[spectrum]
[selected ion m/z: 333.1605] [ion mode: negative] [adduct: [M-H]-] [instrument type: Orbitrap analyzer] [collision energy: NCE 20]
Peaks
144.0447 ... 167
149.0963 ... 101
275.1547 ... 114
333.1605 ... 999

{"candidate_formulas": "C11H20F2N8O2 (+0.1 ppm), C21H22N2O2 (-1.1 ppm), C15H27ClF4O (-2.6 ppm), C14H27FN4S2 (+5.0 ppm); 20 CHNOPSFCl formulas within 5 ppm", "formula": "C21H22N2O2", "fragments": "275.1547 C19H19N2-, 149.0963 C10H13O-", "smiles": "CC(C)(C)c1ccc(OCC(=O)Nc2cccc3ncccc23)cc1"}
